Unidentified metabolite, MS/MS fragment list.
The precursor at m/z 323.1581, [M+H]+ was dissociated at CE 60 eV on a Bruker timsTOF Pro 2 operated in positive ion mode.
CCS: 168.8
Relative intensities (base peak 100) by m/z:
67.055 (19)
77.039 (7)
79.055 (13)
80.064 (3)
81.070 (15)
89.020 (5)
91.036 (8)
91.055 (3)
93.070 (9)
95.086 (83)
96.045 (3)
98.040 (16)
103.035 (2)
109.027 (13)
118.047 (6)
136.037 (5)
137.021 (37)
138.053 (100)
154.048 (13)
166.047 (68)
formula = C14H21F3N2O3
groups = amide, alcohol, pyrrolidine, trifluoromethyl
smiles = NC(=O)C1CN(C(=O)CC2(O)CCCCC2)CC1C(F)(F)F
